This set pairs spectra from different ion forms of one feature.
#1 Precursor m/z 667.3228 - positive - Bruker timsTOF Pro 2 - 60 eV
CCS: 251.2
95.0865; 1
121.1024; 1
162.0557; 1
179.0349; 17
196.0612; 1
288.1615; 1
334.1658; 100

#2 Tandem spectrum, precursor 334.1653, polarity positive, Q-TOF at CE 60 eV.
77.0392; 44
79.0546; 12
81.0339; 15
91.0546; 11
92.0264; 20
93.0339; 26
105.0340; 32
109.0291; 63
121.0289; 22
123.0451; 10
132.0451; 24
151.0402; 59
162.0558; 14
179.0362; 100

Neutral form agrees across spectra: 333.1578 from 667.3228 as [2M+H]+; 333.1580 from 334.1653 as [M+H]+.
- What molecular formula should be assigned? C18H23NO5
- Peak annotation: from the [M+H]+ precursor, 179.0362 C9H7O4+, 151.0402 C8H7O3+, 105.0340 C7H5O+, 93.0339 C6H5O+, 77.0392 C6H5+
- Proposed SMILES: C(Oc1cccc(C(=O)N2CCC3(CCOCC3)C2C)c1)C(=O)O
- Any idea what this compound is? 2-(3-{1-methyl-8-oxa-2-azaspiro[4.5]decane-2-carbonyl}phenoxy)acetic acid
